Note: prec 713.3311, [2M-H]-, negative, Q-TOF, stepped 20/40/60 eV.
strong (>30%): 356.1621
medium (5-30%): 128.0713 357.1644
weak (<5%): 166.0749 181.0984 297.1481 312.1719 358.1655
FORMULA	C19H23N3O4
SMILES	c1cccc2c1cc(C(=O)N(C)CC(=O)N1CCC(C(=O)O)CC1)n2C
